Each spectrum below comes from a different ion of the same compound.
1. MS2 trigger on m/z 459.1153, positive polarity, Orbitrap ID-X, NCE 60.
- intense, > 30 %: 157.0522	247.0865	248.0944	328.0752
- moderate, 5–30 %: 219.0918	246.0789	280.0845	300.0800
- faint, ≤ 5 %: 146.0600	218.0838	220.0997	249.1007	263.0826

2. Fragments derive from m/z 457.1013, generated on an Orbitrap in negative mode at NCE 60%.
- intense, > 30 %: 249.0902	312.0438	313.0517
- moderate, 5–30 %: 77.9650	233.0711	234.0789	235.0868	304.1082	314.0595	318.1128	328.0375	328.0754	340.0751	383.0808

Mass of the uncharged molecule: 458.1080 from 459.1153 as [M+H]+, 458.1086 from 457.1013 as [M-H]-.
Which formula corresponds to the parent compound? C21H22N4O4S2. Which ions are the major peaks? from the [M-H]- precursor, 383.0808 C18H15N4O4S-; 328.0754 C16H14N3O3S-; 314.0595 C15H12N3O3S-; 312.0438 C15H10N3O3S-; 77.9650 NO2S-. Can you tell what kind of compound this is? Quinoline carboxamides. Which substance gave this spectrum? 4-{[8-METHOXY-2-(THIOMORPHOLINE-4-CARBONYL)QUINOLIN-4-YL]AMINO}BENZENE-1-SULFONAMIDE. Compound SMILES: COc1cccc2c(Nc3ccc(S(N)(=O)=O)cc3)cc(C(=O)N3CCSCC3)nc12.
